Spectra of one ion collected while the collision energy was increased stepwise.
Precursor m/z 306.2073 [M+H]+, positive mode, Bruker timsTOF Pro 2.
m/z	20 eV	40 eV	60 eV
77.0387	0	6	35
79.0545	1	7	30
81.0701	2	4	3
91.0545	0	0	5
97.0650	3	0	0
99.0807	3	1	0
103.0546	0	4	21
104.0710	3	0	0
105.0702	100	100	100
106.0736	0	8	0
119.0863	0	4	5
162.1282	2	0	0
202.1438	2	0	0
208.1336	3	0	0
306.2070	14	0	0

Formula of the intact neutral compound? C18H27NO3. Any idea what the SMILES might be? C1(COC(C)C(=O)N(C)Cc2ccccc2C)CCCCO1.
